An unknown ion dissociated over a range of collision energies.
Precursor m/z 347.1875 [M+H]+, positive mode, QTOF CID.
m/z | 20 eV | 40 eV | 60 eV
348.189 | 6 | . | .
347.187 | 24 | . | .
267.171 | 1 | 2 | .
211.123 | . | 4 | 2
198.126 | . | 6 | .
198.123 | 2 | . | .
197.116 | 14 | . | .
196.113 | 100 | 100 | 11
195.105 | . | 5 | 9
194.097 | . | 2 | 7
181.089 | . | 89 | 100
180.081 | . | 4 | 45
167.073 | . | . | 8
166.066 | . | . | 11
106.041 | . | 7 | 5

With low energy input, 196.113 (C14H14N+) is the prominent product ion; with high energy input, 181.089 (C13H11N+) is.
{"formula": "C21H22N4O", "smiles": "CCN(C(=O)c1cnccn1)C(c1cccnc1)c1cc(C)cc(C)c1"}
